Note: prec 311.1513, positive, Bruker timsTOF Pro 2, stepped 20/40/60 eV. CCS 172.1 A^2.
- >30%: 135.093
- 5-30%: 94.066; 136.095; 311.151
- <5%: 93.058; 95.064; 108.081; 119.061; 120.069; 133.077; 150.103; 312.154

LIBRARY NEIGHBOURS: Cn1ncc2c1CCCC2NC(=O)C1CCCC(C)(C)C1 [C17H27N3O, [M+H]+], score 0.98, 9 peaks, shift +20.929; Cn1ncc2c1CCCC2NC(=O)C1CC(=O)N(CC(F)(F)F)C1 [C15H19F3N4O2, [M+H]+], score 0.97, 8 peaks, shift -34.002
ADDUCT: [M+H]+
FORMULA: C17H18N4O2
FRAGMENTS: 135.093 C8H11N2+, 94.066 C6H8N+
GROUPS: amide; nitrile; benzene ring; pyrazole
SMILES: Cn1ncc2c1CCCC2NC(=O)COc1ccccc1C#N
